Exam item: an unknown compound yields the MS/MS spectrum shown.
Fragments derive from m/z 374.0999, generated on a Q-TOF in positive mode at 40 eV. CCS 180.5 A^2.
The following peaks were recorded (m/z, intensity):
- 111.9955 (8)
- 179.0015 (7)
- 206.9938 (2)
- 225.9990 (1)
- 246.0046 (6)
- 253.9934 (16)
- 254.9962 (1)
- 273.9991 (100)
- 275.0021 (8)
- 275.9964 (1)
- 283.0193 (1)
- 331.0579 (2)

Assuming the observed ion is [M+H]+, M is 374.0999 - 1.0073 = 373.0926 Da.
126 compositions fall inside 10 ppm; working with C15H15ClF3N5O (+2.4 ppm; RDBE 9).
Can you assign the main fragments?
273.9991 C10H4ClF3N3O+, loss of C5H12N2
253.9934 C10H3ClF2N3O+, loss of C5H13FN2
246.0046 C9H4ClF3N3+, loss of C6H12N2O
Fragments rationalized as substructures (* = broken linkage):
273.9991 *C(=O)c1cnn(-c2ncccc2Cl)c1C(F)(F)F
246.0046 *c1cnn(-c2ncccc2Cl)c1C(F)(F)F
Result: 1-[1-(3-chloropyridin-2-yl)-5-(trifluoromethyl)-1H-pyrazole-4-carbonyl]-1,4-diazepane | C15H15ClF3N5O | O=C(c1cnn(-c2ncccc2Cl)c1C(F)(F)F)N1CCCNCC1
